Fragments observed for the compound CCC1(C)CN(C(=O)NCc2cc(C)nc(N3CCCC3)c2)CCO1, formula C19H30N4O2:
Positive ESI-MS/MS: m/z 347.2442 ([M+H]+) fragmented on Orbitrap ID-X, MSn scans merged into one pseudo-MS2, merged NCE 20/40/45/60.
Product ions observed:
(55.0542,4) (C4H7+)|(77.0385,5) (C6H5+)|(104.0494,5) (C7H6N+)|(119.0603,8) (C7H7N2+)|(134.0838,4) (C8H10N2+)|(147.0553,6) (C8H7N2O+)|(159.0917,2) (C10H11N2+)|(165.0659,3)|(176.0819,33) (C9H10N3O+)|(176.1307,4) (C11H16N2+)|(216.1135,23) (C12H14N3O+)|(218.1289,100) (C12H16N3O+)|(347.2434,22) (C19H31N4O2+)
